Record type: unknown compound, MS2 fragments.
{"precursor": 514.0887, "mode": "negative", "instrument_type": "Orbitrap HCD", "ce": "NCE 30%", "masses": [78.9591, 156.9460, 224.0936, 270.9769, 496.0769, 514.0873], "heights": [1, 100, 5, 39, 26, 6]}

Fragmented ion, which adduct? [M-H]-. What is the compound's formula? C18H23N5O9P2. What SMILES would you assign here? O=P(O)(O)CP(=O)(O)OCC1OC(n2cnc3c(NCc4ccccc4)ncnc32)C(O)C1O.
